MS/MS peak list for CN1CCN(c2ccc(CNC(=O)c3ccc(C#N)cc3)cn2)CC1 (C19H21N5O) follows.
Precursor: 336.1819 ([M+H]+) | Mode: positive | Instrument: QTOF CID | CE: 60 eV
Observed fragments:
above 30% of base peak:
102.0340	106.0653	130.0289	133.0764	134.0839	148.0873
5-30%:
105.0449	107.0609	119.0607	121.0760	129.0453	132.0685
CCS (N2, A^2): 193.5
